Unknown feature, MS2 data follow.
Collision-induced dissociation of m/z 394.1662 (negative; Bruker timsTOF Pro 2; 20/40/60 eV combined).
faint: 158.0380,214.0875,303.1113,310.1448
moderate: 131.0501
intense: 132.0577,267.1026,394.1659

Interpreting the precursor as [M-H]- gives M = 394.1662 + 1.0073, i.e. 395.1735 Da.
A 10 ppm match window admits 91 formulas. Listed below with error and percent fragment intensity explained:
C14H27FN5O5P +0.2 ppm, 100%
C23H25NO5 +0.5 ppm, 100%
C21H27F2NO2S +1.1 ppm, 100%
C16H25N7O3S -1.2 ppm, 100%
C13H23F2N7O5 +1.5 ppm, 100%
Tie-break: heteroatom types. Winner C23H25NO5 (+0.5 ppm, RDBE 12); runner-up C16H25N7O3S needs more element kinds.
Diagnostic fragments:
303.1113 C16H17NO5-, loss of C7H7
132.0577 C9H8O-, loss of C14H16NO4
131.0501 C9H7O-, loss of C14H17NO4
Cleavage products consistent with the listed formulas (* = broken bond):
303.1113 *Oc1ccc(C2CC2C(=O)N2CCOC(CC(=O)O)C2)cc1
132.0577 *Oc1ccc(C2CC2*)cc1
131.0501 *Oc1ccc(C2CC2*)cc1
Identification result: 2-(4-{2-[4-(benzyloxy)phenyl]cyclopropanecarbonyl}morpholin-2-yl)acetic acid (C23H25NO5) with SMILES O=C(O)CC1CN(C(=O)C2CC2c2ccc(OCc3ccccc3)cc2)CCO1.
